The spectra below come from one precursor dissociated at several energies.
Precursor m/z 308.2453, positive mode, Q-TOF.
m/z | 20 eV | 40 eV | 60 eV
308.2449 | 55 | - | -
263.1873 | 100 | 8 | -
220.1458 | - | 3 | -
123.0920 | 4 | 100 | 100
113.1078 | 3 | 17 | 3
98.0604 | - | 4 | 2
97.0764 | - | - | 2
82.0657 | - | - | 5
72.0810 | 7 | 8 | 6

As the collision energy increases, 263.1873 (C14H23N4O+) gives way to 123.0920 (C7H11N2+) as the dominant ion.
So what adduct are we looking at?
[M+H]+
Interpreted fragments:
263.1873 C14H23N4O+, 123.0920 C7H11N2+, 113.1078 C6H13N2+
Deduce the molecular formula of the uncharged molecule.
C16H29N5O
2D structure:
Cc1n[nH]c(C)c1C(C)C(=O)N1CCN(CCN(C)C)CC1
